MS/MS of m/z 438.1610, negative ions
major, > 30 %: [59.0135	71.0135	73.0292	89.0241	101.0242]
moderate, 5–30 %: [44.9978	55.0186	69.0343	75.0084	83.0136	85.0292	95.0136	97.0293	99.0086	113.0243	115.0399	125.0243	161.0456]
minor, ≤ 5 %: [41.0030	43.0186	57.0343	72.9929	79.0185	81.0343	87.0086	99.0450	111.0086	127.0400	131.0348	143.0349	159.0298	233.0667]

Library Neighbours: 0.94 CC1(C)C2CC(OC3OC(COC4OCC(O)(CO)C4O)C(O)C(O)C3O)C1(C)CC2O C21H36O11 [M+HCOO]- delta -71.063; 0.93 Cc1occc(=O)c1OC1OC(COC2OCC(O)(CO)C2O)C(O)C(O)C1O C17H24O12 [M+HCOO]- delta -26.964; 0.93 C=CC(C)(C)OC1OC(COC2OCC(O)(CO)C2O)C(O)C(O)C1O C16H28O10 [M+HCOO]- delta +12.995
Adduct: [M+HCOO]-
Formula: C16H27NO10
Precursor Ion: C17H28NO12-
Diagnostic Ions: 113.0243 = hexuronic-acid or hexose ring fragment, 59.0135 = acetate or sugar cross-ring ion
Class: Organic oxygen compounds > Organooxygen compounds > Carbohydrates and carbohydrate conjugates
Smiles: CC(C)C(C#N)OC1OC(COC2OCC(O)(CO)C2O)C(O)C(O)C1O
Instrument: Orbitrap ID-X
Collision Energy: 60% (normalized)
